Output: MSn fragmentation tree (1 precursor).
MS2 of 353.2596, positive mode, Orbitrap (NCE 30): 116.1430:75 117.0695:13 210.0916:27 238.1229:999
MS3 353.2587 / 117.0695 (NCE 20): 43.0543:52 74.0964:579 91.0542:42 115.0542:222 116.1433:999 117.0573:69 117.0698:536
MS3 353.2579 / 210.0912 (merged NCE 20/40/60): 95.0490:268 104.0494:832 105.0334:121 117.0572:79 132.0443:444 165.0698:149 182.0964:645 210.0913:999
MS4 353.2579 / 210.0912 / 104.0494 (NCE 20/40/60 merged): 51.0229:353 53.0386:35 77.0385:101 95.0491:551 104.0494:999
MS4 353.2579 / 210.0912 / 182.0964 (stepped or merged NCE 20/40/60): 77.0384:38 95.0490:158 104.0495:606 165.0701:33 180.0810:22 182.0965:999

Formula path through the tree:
C23H33N2O+, minus C9H21N gives C14H12NO+, minus C7H6O gives C7H6N+
C23H33N2O+, minus C9H21N gives C14H12NO+, minus CO gives C13H12N+
- Give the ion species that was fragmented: [M]+
- Proposed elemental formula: C23H33N2O+
- Can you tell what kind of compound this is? Benzene and substituted derivatives / Diphenylmethanes
- Annotated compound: isopropamide
- What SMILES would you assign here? CC(C)[N+](C)(CCC(C(N)=O)(c1ccccc1)c1ccccc1)C(C)C
